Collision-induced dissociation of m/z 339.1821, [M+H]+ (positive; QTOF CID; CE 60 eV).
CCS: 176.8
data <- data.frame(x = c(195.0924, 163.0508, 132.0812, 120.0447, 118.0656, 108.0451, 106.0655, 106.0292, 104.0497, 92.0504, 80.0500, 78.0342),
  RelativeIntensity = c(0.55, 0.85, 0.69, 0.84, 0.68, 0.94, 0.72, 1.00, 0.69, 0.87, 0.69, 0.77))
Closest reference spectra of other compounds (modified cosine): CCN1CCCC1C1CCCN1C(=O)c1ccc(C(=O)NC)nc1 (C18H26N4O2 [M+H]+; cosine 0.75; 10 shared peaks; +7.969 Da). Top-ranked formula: C19H22N4O2. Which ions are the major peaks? 163.0508 C8H7N2O2+, 120.0447 C7H6NO+, 108.0451 C6H6NO+, 106.0292 C6H4NO+, 92.0504 C6H6N+. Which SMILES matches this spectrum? CNC(=O)c1ccc(C(=O)N2CCCN(c3ccccc3)CC2)cn1.
